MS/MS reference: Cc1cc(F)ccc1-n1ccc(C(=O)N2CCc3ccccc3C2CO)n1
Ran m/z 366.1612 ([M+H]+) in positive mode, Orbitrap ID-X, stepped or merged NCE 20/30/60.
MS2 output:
#1 [221.072 1.00]
#2 [146.096 0.28] [C10H12N+]
#3 [160.043 0.26] [C9H5FN2+]
#4 [348.151 0.15] [C21H19FN3O+]
#5 [148.056 0.14]
#6 [129.070 0.10] [C10H9+]
#7 [203.062 0.08] [C11H8FN2O+]
#8 [366.161 0.06] [C21H21FN3O2+]
#9 [117.070 0.04] [C9H9+]
#10 [175.067 0.04] [C10H8FN2+]
#11 [135.048 0.04]
#12 [119.085 0.03] [C9H11+]
